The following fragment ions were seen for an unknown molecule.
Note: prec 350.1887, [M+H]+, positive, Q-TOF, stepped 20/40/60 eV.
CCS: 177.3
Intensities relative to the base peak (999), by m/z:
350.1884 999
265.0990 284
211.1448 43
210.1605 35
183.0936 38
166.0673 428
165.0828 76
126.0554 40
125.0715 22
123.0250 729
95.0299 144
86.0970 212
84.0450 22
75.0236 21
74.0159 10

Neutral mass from [M+H]+: 350.1887 - 1.0073 = 349.1814 Da.
39 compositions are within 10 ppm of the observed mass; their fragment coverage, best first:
C11H24FN9OS +1.6 ppm, 100%
C18H24FN3O3 +3.6 ppm, 100%
C12H25FN7O2P +6.5 ppm, 100%
C15H25F2N3O4 +0.3 ppm, 96%
Tied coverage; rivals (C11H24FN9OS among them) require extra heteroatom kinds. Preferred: C18H24FN3O3, +3.6 ppm, RDBE 8.
Main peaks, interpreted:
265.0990 C13H14FN2O3+, loss of C5H11N
166.0673 C9H9FNO+, loss of C9H16N2O2
165.0828 C9H10FN2+, loss of C9H15NO3
126.0554 C6H8NO2+, loss of C12H17FN2O
123.0250 C7H4FO+, loss of C11H21N3O2
95.0299 C6H4F+, loss of C12H21N3O3
86.0970 C5H12N+, loss of C13H13FN2O3
Fragment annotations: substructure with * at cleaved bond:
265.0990 *C(=O)CC(*)C(=O)NCCNC(=O)c1ccccc1F
166.0673 *CCNC(=O)c1ccccc1F
126.0554 *CN1CC(C(*)=O)CC1=O
123.0250 *C(=O)c1ccccc1F
Taken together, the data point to CC(C)CN1CC(C(=O)NCCNC(=O)c2ccccc2F)CC1=O (C18H24FN3O3).
